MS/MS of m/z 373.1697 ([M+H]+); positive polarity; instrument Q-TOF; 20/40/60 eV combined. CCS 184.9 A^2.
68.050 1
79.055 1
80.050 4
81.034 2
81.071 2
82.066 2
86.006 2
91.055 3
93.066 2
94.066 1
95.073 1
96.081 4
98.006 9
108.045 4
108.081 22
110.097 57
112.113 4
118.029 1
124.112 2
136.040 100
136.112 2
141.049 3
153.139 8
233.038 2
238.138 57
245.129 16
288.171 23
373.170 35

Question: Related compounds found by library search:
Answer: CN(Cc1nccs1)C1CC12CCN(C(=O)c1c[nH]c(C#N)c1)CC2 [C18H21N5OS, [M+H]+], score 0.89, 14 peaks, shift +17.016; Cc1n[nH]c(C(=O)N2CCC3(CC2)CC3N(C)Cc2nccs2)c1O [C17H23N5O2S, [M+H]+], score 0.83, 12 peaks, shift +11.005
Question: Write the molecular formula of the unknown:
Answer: C19H24N4O2S
Question: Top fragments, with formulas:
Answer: 288.171 C16H22N3O2+; 245.129 C14H17N2O2+; 238.138 C12H20N3S+; 153.139 C9H17N2+; 136.040 C7H6NO2+; 110.097 C7H12N+; 108.081 C7H10N+; 98.006 C4H4NS+
Question: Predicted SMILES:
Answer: [nH]1cc(C(=O)N2CCC3(CC2)CC3N(C)Cc2nccs2)c(C)cc1=O
